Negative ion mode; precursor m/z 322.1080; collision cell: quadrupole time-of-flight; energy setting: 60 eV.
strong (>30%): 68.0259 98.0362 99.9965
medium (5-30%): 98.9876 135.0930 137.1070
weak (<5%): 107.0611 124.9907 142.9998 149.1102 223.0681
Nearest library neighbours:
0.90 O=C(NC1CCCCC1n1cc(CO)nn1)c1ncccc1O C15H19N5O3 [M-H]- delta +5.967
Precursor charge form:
[M-H]-
MolecularFormula:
C14H18ClN5O2
Can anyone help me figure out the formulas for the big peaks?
137.1070 C8H13N2-; 135.0930 C8H11N2-; 124.9907 C5H2ClN2-; 107.0611 C6H7N2-; 99.9965 C4H3ClN-; 98.9876 C4H2ClN-; 98.0362 C3H4N3O-; 68.0259 C2H2N3-
What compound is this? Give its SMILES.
O=C(NC1CCCCC1n1cc(CO)nn1)c1cc(Cl)c[nH]1
